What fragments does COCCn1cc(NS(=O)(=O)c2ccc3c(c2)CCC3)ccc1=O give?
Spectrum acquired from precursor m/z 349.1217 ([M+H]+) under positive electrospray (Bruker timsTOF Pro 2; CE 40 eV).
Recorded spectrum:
mz = 136.064, ab = 100, ion = C7H8N2O+; mz = 167.082, ab = 10, ion = C8H11N2O2+; mz = 317.095, ab = 10, ion = C16H17N2O3S+; mz = 121.040, ab = 5, ion = C6H5N2O+; mz = 135.055, ab = 4, ion = C7H7N2O+; mz = 109.052, ab = 3, ion = C6H7NO+; mz = 110.060, ab = 2, ion = C6H8NO+; mz = 110.048, ab = 2, ion = C5H6N2O+
